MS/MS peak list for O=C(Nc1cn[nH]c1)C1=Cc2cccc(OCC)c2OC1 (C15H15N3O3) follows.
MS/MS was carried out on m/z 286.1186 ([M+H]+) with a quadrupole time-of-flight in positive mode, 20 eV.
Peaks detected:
|m/z|intensità|assegnazione|
|:-:|:-:|:-:|
|131.0499|17|C9H7O+|
|148.0511|55|C7H6N3O+|
|157.0289|19|C10H5O2+|
|175.0760|16|C11H11O2+|
|203.0709|100|C12H11O3+|
|232.1083|18||
|240.0770|31|C13H10N3O2+|
|286.1186|66|C15H16N3O3+|
